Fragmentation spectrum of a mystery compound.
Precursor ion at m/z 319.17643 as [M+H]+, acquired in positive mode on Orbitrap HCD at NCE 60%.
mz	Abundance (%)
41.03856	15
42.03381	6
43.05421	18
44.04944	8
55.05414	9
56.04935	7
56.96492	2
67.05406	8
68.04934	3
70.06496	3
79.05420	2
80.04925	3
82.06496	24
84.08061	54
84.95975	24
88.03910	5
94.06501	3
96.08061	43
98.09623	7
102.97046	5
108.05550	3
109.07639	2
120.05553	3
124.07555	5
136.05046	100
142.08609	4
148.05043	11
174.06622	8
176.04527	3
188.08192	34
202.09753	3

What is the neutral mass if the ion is [M+H]+? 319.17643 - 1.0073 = 318.1692 Da.
My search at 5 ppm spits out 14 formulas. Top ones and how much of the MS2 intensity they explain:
C16H22N4O3 -0.1 ppm, 93%
C9H22N10OS -2.3 ppm, 77%
C10H23N8O2P +3.1 ppm, 79%
C13H23FN4O4 -3.7 ppm, 55%
C9H19FN10O2 +4.7 ppm, 87%
Given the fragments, C16H22N4O3 is the most plausible formula (-0.1 ppm; RDBE 8).
Given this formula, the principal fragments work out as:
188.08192 C10H10N3O+, loss of C6H13NO2
136.05046 C6H6N3O+, loss of C10H17NO2
96.08061 C6H10N+, loss of C10H13N3O3
84.08061 C5H10N+, loss of C11H13N3O3; tetrahydropyridinium (piperidine type)
82.06496 C5H8N+, loss of C11H15N3O3
These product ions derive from CCCOCC(=O)N1CCC(n2c(=O)[nH]c3cccnc32)CC1, molecular formula C16H22N4O3.
